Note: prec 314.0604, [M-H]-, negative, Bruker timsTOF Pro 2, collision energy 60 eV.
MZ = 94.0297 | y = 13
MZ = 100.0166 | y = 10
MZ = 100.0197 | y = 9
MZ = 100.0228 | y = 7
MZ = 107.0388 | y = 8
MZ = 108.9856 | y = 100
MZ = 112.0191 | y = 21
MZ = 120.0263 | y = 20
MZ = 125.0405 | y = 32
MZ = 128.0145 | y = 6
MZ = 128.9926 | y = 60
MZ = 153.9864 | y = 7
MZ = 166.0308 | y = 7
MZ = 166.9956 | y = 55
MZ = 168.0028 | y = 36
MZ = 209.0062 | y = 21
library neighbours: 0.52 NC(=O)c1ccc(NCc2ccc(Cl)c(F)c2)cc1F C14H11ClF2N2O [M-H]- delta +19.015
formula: C14H15ClFNO4
precursor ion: C14H14ClFNO4-
fragments: 166.9956 C8H3ClFN-, 128.9926 C6H3ClF-, 108.9856 C6H2Cl-
smiles: COC(=O)C(NC(=O)C1CCOC1)c1ccc(Cl)c(F)c1
